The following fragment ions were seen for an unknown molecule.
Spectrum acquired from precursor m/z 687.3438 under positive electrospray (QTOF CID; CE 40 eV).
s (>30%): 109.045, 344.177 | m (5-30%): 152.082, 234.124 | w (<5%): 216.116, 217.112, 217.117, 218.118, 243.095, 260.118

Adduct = [2M+H]+
Formula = C19H22FN3O2
Smiles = O=C(c1cc(C2CC2)[nH]n1)N(Cc1ccc(F)cc1)C1CCOCC1
